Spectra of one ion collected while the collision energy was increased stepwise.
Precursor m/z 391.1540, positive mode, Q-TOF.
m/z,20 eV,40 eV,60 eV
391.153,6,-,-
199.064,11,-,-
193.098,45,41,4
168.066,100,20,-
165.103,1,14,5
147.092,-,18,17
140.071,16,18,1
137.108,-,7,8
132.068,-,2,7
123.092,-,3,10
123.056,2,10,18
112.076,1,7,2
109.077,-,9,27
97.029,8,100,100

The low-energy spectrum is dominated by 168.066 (C8H10NO3+), the high-energy spectrum by 97.029 (C5H5O2+).
Q: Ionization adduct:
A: [M+H]+
Q: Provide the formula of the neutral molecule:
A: C19H23ClN4O3
Q: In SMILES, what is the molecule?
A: Cc1c(C2OCCC2C(=O)N(C)CC(=O)Nc2cccc(Cl)c2)cnn1C
